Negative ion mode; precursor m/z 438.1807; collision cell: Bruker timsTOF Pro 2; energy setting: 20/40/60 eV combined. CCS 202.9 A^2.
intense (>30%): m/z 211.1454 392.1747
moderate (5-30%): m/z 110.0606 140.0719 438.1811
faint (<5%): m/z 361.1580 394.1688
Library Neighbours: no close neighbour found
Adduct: [M+HCOO]-
Candidate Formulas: C11H21F6N9 (+0.2 ppm), C20H28ClN3O3 (+1.5 ppm), C18H30ClF2N3S (+2.0 ppm), C17H32Cl2F3NO (+3.0 ppm), C16H32N3O4PS (-6.7 ppm); 82 CHNOPSFCl formulas within 10 ppm
Formula: C20H28ClN3O3
Fragments: 392.1747 C20H27ClN3O3-, 211.1454 C11H19N2O2-, 140.0719 C7H10NO2-, 110.0606 C6H8NO-
Smiles: CC(=O)N1CCN(C(=O)NCCc2cccc(Cl)c2)CCC12CCOCC2
